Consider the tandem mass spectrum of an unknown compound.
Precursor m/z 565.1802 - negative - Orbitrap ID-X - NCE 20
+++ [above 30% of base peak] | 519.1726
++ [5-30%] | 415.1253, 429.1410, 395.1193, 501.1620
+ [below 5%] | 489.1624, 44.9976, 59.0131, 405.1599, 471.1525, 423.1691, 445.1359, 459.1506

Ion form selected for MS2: [M+HCOO]-. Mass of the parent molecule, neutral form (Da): 520.1821. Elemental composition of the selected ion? C27H28F3N2O8-. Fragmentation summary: 519.1726 C26H26F3N2O6-; 501.1620 C26H24F3N2O5-; 489.1624 C25H24F3N2O5-. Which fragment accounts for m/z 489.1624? C25H24F3N2O5-. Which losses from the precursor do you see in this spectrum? CH2O2 (formic acid from the adduct) to 519.1726. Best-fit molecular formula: C26H27F3N2O6. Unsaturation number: 13. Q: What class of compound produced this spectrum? Indoles and derivatives / N-alkylindoles. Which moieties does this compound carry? amide, alcohol, benzene ring, indole, aryl fluoride. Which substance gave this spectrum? Tezacaftor. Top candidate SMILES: CC(C)(CO)c1cc2cc(NC(=O)C3(c4ccc5c(c4)OC(F)(F)O5)CC3)c(F)cc2n1CC(O)CO.
